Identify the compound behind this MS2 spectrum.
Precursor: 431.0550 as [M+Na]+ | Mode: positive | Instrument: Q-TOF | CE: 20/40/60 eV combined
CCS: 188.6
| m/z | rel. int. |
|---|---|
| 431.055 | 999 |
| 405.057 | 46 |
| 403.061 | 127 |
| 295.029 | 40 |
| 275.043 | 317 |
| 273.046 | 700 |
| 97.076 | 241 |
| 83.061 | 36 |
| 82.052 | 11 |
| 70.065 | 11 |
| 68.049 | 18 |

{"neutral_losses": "CO (carbon monoxide) to 403.061", "formula": "C17H17ClN4O4S", "smiles": "c1ccc(S(=O)(=O)N2CCN(Cc3nc(-c4ccco4)no3)CC2)c(Cl)c1", "name": "1-(2-chlorobenzenesulfonyl)-4-{[3-(furan-2-yl)-1,2,4-oxadiazol-5-yl]methyl}piperazine"}
